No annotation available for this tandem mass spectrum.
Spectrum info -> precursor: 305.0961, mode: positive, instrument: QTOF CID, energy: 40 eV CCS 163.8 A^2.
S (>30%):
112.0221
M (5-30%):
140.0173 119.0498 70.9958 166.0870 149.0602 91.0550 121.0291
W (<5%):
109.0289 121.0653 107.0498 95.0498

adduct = [M+H]+
formula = C15H16N2O3S
smiles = Cc1nc(CC(=O)NCC2COc3ccccc3O2)cs1
